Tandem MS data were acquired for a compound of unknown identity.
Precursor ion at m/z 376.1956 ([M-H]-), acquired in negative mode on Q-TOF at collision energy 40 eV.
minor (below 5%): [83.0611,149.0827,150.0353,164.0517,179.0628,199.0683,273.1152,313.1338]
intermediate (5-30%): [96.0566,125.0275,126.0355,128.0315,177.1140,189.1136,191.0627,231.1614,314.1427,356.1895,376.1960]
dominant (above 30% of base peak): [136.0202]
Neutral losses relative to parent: FH (hydrogen fluoride) to 356.1895. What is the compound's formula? C19H25F2N5O. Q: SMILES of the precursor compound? c1cc(F)c(NC(=O)C(C)N2CCCC(c3nncn3C(C)C)C2)cc1F.
